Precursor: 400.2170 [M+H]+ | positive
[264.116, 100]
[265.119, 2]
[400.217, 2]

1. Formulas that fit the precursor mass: C16H32F2N3O4P (-0.3 ppm), C17H32ClF2N3O3 (-0.8 ppm), C21H29N5OS (+1.1 ppm), C18H36ClFNO3P (-2.0 ppm), C15H32Cl2FN7 (+4.2 ppm); 31 CHNOPSFCl formulas within 5 ppm
2. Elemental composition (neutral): C21H29N5OS
3. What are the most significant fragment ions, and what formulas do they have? 264.116 C13H18N3OS+
4. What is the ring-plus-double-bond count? 10
5. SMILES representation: CCC1CCCCN1c1cc(SCC(=O)Nc2ccc(N(C)C)cc2)ncn1
6. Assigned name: N-[4-(DIMETHYLAMINO)PHENYL]-2-{[6-(2-ETHYLPIPERIDIN-1-YL)PYRIMIDIN-4-YL]SULFANYL}ACETAMIDE
7. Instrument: Orbitrap ID-X
8. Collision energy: NCE 30
